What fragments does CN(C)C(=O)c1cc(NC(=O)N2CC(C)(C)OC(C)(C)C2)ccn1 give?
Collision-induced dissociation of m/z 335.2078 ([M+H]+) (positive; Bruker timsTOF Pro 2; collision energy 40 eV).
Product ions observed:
Big peaks:
192.077 [C9H10N3O2+] 119.024 [C6H3N2O+] 147.019 [C7H3N2O2+]
Mid-size peaks:
126.128 [C8H16N+]
Small peaks:
152.107 [C9H14NO+] 73.065 [C4H9O+] 137.035 244.145 [C14H18N3O+] 165.030 167.081 [C8H11N2O2+] 262.155 [C14H20N3O2+]
Collision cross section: 188.2
